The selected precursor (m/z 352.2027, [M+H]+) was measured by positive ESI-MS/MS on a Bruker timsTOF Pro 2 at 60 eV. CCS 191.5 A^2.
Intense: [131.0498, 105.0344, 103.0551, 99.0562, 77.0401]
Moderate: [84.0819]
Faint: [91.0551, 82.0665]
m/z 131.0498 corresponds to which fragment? C9H7O+
Precursor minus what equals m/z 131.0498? C12H19N3O
Molecular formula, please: C21H25N3O2
Rings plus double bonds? 11
Identify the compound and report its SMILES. NC1CCN(C(=O)CC(NC(=O)c2ccccc2)c2ccccc2)CC1
